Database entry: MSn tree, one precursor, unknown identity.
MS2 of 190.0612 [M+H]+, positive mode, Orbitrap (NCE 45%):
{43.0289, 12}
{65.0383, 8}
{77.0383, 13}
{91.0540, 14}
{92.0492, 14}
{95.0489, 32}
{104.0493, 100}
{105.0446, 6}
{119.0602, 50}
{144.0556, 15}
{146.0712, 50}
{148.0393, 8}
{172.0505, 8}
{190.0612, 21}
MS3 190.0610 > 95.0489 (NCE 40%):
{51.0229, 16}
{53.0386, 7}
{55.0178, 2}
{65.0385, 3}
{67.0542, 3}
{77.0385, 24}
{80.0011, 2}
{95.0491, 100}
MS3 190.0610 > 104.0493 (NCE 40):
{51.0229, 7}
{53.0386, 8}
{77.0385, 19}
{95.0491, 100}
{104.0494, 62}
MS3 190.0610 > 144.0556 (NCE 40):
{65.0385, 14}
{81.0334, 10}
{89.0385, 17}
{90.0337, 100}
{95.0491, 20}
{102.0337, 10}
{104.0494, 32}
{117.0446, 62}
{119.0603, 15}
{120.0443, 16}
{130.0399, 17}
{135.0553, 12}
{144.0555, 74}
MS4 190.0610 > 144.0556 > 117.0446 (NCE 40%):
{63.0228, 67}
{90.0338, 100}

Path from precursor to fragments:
C9H8N3O2+ -(C3HN3O)-> C6H7O+
C9H8N3O2+ -(CH2O2)-> C8H6N3+ -(CHN)-> C7H5N2+
1. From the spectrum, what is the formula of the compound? C9H7N3O2
2. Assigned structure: O=C(O)c1ccc(-c2ncn[nH]2)cc1
